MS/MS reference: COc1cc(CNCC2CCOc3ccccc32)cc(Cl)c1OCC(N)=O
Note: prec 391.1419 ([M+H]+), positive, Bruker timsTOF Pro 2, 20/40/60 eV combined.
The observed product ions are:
        MZ          I        ion
--------------------------------
  121.0288          3    C7H5O2+
  128.0029          2   C6H5ClO+
  155.9979          6  C7H5ClO2+
  170.0373          6  C8H9ClNO+
  171.0216        100  C8H8ClO2+
  228.0429         75 C10H11ClNO3+
  391.1414          3 C20H24ClN2O4+
